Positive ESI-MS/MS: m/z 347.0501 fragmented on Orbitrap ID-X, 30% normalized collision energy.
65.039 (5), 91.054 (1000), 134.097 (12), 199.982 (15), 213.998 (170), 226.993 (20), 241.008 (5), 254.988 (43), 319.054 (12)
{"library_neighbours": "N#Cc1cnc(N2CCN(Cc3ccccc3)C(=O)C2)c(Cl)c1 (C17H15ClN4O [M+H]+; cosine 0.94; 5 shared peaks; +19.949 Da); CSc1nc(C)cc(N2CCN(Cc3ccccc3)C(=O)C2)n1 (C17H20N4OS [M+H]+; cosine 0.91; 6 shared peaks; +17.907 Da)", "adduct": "[M+H]+", "formula": "C15H15BrN4O", "neutral_losses": "C7H8 (toluene) to 254.988", "rdbe": "10", "smiles": "O=C1CN(c2ncc(Br)cn2)CCN1Cc1ccccc1"}
